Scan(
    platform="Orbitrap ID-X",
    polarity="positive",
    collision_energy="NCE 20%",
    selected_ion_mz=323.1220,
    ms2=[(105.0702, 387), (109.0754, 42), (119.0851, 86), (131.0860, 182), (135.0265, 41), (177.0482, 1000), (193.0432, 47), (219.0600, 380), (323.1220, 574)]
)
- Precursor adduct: [M+H]+
- Which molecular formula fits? C19H18N2OS
- What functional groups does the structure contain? amide; benzene ring; thiophene
- SMILES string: CC(CC=NNC(=O)c1csc2ccccc12)c1ccccc1
